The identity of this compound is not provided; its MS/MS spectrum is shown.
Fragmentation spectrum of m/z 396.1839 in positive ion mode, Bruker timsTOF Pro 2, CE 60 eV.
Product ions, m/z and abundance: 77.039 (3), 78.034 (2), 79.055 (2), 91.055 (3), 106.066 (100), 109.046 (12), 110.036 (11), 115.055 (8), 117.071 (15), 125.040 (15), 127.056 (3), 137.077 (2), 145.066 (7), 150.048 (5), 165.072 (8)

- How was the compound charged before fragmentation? [M+H]+
- Top-ranked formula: C21H22FN5O2
- Structure, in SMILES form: O=C(Nc1ccn(CCc2ccncc2)n1)NC1CCCOc2c(F)cccc21
- What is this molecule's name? 1-(9-fluoro-2,3,4,5-tetrahydro-1-benzoxepin-5-yl)-3-{1-[2-(pyridin-4-yl)ethyl]-1H-pyrazol-3-yl}urea
